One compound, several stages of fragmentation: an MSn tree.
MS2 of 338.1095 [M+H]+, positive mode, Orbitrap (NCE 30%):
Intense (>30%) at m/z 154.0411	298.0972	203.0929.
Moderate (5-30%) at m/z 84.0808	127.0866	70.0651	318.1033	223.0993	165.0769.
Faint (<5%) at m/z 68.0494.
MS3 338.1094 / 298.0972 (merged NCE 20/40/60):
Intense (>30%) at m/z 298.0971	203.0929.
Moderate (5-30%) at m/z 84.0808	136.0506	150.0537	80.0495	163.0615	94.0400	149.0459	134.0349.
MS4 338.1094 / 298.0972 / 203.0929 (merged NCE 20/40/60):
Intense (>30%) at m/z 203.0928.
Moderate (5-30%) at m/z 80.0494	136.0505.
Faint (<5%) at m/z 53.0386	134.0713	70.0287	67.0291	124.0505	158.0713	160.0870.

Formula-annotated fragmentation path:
C11H18F2N5O3S+, minus F2H2 gives C11H16N5O3S+, minus CH5NO2S gives C10H11N4O+
formula	C11H17F2N5O3S
smiles	CNS(=O)(=O)C1CCN(C(=O)Nc2cnn(C)c2C(F)F)C1
